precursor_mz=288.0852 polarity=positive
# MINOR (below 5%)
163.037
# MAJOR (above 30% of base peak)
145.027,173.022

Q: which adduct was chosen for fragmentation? [M+H]+. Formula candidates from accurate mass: C8H18NO8P (+3.2 ppm), C13H12F3NO3 (+3.5 ppm), C16H11F2NO2 (+7.4 ppm), C9H19FNO4PS (+7.9 ppm); 41 CHNOPSFCl formulas within 10 ppm. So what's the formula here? C13H12F3NO3. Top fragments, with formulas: 173.022 C8H4F3O+, 145.027 C7H4F3+. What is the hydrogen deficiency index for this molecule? 7. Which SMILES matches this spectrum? C(=O)(O)CN(CC=C)C(=O)c1cccc(C(F)(F)F)c1. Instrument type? Bruker timsTOF Pro 2. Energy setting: 40 eV.
